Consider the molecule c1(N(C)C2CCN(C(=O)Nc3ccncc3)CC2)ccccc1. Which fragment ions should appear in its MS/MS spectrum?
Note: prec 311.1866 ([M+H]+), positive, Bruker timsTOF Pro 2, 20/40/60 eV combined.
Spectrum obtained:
204.113,100[C11H14N3O+] 121.038,20[C6H5N2O+] 146.096,18[C10H12N+] 77.039,14[C6H5+] 84.081,11[C5H10N+] 67.055,10[C5H7+] 110.060,10[C6H8NO+] 217.131,9 175.089,8 133.039,6[C7H5N2O+] 166.101,6 311.187,5[C18H23N4O+] 189.104,5[C11H13N2O+] 164.082,5[C8H10N3O+]
Ion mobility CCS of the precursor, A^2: 172.0
